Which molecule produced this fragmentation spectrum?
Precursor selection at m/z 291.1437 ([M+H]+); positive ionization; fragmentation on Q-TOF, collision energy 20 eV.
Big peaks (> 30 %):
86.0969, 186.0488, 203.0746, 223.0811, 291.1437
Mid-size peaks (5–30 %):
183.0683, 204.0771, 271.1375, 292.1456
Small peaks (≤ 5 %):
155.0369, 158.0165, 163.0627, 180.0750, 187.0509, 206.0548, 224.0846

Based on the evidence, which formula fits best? C12H17F3N4O. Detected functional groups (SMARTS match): urea, pyrazole, trifluoromethyl. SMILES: CCn1ncc(NC(=O)NC(C)C2CC2)c1C(F)(F)F.
